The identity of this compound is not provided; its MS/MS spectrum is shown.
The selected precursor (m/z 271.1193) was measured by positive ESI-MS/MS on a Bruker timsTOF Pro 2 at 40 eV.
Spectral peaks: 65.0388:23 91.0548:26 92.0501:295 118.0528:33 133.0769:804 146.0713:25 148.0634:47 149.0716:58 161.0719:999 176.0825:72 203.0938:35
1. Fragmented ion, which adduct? [M+H]+
2. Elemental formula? C14H14N4O2
3. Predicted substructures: benzene ring; imidazole
4. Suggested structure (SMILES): Cn1c(=O)n(Cc2noc(C3CC3)n2)c2ccccc21
